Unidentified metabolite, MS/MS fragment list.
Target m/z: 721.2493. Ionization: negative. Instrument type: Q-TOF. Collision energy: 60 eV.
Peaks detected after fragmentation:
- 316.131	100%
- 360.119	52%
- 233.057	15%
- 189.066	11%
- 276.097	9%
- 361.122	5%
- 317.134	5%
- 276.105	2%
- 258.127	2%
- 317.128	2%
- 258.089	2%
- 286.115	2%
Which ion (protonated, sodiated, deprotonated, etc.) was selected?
[2M-H]-
Determine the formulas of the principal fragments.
360.119 C17H18N3O6-; 316.131 C16H18N3O4-; 189.066 C10H9N2O2-
Q: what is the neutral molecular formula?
C17H19N3O6
What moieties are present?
carboxylic acid, amide, benzene ring, morpholine, pyrimidine
Enter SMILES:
N1(C(=O)c2ccc3c(=O)n(CC)c(=O)[nH]c3c2)CCOC(CC(=O)O)C1
